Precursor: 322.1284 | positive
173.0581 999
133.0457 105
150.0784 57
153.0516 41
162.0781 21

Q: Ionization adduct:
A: [M+H]+
Q: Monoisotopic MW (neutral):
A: 321.1201
Q: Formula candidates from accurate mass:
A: C8H21ClFN5O5 (-1.2 ppm), C15H14F3N5 (+3.1 ppm), C9H16F5N5O2 (-4.0 ppm), C10H21F2NO8 (-7.5 ppm); 44 CHNOPSFCl formulas within 10 ppm
Q: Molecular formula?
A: C15H14F3N5
Q: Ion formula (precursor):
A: C15H15F3N5+
Q: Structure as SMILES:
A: Cc1cc(C(F)(F)F)ccc1CNc1ncnc2c1ncn2C
Q: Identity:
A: 9-methyl-N-{[2-methyl-4-(trifluoromethyl)phenyl]methyl}-9H-purin-6-amine
Q: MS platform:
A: Bruker timsTOF Pro 2
Q: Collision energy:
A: 40 eV
Q: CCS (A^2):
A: 169.6
